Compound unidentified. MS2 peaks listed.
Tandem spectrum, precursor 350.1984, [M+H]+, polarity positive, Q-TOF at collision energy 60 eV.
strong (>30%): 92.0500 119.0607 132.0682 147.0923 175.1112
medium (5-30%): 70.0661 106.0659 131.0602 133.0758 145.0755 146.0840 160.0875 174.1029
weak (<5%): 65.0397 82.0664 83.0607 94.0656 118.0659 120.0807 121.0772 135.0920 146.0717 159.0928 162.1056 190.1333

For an [M+H]+ ion, the uncharged species has mass 350.1984 - 1.0073 = 349.1911 Da.
Exam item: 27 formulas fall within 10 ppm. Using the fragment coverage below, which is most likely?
C17H24FN5O2 -0.8 ppm, 100%
C18H28N3O2P -2.3 ppm, 100%
C20H23N5O +2.5 ppm, 100%
Fragment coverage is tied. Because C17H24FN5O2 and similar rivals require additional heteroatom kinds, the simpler C20H23N5O is chosen (+2.5 ppm; RDBE 12).
Working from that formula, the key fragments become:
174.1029 C10H12N3+, loss of C10H12N2O
160.0875 C9H10N3+, loss of C11H14N2O
147.0923 C9H11N2+, loss of C11H13N3O
146.0840 C9H10N2+, loss of C11H14N3O
132.0682 C8H8N2+, loss of C12H16N3O
131.0602 C8H7N2+, loss of C12H17N3O
119.0607 C7H7N2+, loss of C13H17N3O
92.0500 C6H6N+, loss of C14H18N4O
70.0661 C4H8N+, loss of C16H16N4O
What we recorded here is 3-methyl-2-{[4-(4-methylpyridin-3-yl)piperazin-1-yl]methyl}-3,4-dihydroquinazolin-4-one, with formula C20H23N5O and SMILES Cc1ccncc1N1CCN(Cc2nc3ccccc3c(=O)n2C)CC1.
Other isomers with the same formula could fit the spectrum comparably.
